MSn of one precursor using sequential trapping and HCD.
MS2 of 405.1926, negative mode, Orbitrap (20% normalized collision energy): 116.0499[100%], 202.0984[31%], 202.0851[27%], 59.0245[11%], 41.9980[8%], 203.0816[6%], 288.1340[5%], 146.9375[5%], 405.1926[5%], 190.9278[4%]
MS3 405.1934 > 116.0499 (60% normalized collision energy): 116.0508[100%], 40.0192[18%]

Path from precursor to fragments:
C23H25N4O3- -(C15H19N3O3)-> C8H6N-
1. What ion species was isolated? [M-H]-
2. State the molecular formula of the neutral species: C23H26N4O3
3. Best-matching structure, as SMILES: c1(N2CC(NC(=O)NCCn3ccc4ccccc43)CC2=O)ccc(OCC)cc1
